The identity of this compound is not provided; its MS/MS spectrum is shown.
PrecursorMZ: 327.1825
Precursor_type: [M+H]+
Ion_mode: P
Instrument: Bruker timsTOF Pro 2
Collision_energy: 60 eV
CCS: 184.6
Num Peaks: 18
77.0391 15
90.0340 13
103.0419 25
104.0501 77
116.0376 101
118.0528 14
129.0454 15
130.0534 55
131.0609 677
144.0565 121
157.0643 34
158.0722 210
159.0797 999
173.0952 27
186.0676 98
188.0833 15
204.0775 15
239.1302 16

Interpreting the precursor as [M+H]+ gives M = 327.1825 - 1.0073, i.e. 326.1752 Da.
My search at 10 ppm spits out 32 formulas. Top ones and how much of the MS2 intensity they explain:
C11H22N10S +0.8 ppm, 93%
C18H22N4O2 +2.9 ppm, 98%
C13H23ClN8 +5.5 ppm, 83%
C11H19FN10O +7.6 ppm, 94%
C13H20F2N8 -8.2 ppm, 94%
Flag: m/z 186.0676 has no C13H20F2N8-derived formula; C18H22N4O2 gives C10H8N3O+.
Fragment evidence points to C18H22N4O2; deviation +2.9 ppm, 10 rings plus double bonds.
Fragment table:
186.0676 C10H8N3O+, loss of C8H15NO
158.0722 C9H8N3+, loss of C9H15NO2
144.0565 C8H6N3+, loss of C10H17NO2
131.0609 C8H7N2+, loss of C10H16N2O2
130.0534 C8H6N2+, loss of C10H17N2O2
104.0501 C7H6N+, loss of C11H17N3O2
For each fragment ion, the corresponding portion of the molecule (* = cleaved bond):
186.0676 *C(=O)c1ccc2c(NC)ncnc2c1
158.0722 *c1ccc2c(NC)ncnc2c1
144.0565 *Nc1ncnc2cc(*)ccc12
131.0609 *c1ccc2c(*)ncnc2c1
With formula C18H22N4O2, the structure that explains the spectrum is CNc1ncnc2cc(C(=O)N3CCCC3C3CCCO3)ccc12.
